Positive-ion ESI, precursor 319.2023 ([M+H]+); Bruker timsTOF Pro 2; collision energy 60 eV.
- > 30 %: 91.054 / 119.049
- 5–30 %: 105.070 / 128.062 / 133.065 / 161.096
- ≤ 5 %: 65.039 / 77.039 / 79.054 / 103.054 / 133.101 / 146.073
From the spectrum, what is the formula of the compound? C18H26N2O3. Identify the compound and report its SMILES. CC1(C)Cc2cccc(CN3CCC(C(O)C(N)=O)CC3)c2O1.
